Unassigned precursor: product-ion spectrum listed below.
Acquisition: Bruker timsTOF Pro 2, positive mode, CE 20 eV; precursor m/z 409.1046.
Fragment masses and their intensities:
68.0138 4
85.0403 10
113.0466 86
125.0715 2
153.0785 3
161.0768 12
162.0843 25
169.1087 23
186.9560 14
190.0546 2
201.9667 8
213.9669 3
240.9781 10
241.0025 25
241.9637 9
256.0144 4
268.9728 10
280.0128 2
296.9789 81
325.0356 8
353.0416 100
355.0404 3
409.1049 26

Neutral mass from [M+H]+: 409.1046 - 1.0073 = 408.0973 Da.
Elemental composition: C18H22BrFN4O, +3.0 ppm, RDBE 9.
The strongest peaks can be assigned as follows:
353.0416 C14H15BrFN4O+, loss of butene (C4H8)
296.9789 C10H7BrFN4O+, loss of C8H16
241.0025 C11H11BrF+, loss of C7H12N4O
162.0843 C11H11F+, loss of C7H12BrN4O
113.0466 C3H5N4O+, loss of C15H18BrF
Product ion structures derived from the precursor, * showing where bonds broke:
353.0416 *C(NC(=O)c1cn(C(C)(C)C)nn1)c1cc(F)cc(Br)c1
296.9789 *C(NC(=O)c1cn(*)nn1)c1cc(F)cc(Br)c1
241.0025 *C(CC1CC1)c1cc(F)cc(Br)c1
162.0843 *c1cc(F)cc(C(*)CC2CC2)c1
These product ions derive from CC(C)(C)n1cc(C(=O)NC(CC2CC2)c2cc(F)cc(Br)c2)nn1, molecular formula C18H22BrFN4O.
